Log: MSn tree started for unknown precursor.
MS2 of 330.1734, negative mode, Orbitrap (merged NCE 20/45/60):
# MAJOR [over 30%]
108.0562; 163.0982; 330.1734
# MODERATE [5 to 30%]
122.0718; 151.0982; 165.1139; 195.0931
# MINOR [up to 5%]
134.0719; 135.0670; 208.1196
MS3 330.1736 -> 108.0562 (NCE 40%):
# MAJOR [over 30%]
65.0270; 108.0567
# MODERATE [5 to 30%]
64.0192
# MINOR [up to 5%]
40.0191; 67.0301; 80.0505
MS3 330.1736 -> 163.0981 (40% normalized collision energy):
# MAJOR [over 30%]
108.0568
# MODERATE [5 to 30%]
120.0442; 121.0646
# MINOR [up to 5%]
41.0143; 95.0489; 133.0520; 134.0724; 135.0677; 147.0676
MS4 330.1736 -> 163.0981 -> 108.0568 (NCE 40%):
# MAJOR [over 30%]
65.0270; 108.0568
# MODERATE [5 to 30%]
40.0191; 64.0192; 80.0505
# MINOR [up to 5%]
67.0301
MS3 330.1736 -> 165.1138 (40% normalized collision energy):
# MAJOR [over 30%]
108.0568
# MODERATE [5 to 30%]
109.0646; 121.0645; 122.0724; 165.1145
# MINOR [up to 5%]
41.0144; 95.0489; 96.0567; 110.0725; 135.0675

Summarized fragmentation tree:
C17H21FN5O- -(C12H15FN2O)-> C5H6N3-
C17H21FN5O- -(C9H10FNO)-> C8H11N4- -(C3H5N)-> C5H6N3-
C17H21FN5O- -(C9H8FNO)-> C8H13N4-
Which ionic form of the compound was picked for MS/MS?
[M-H]-
Which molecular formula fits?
C17H22FN5O
Give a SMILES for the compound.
Cc1nc(C2CCN(CC(=O)NCc3ccc(C)c(F)c3)C2)n[nH]1
